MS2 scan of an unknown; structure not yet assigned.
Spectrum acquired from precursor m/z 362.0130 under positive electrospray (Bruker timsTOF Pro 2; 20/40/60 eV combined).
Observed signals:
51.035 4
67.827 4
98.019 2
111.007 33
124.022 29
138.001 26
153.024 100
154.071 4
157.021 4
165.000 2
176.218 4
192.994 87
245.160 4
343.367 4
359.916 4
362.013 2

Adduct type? [M+H-CH3OH]+. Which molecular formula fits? C15H14F3NO4S2. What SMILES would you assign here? COC(=O)c1c(NS(=O)(=O)c2ccccc2C(F)(F)F)sc(C)c1C.
